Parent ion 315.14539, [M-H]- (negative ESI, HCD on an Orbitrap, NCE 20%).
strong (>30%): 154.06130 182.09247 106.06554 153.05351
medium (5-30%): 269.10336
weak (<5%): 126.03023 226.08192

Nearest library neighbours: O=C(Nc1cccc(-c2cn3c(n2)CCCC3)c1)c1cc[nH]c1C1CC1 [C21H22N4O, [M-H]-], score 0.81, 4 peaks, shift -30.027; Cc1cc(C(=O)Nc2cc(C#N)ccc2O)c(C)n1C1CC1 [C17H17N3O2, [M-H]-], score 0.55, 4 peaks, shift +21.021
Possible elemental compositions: C16H28O2S2 (-1.3 ppm), C11H20F4N4O2 (+1.4 ppm), C16H20N4O3 (-2.8 ppm), C10H25ClN4O5 (+4.2 ppm); 20 CHNOPSFCl formulas within 5 ppm
Which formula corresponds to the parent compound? C16H20N4O3
Neutral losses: C2H6O (ethanol) to 269.10336
What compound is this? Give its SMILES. CCOc1ncc(NC(=O)Nc2ccccc2C)c(OCC)n1
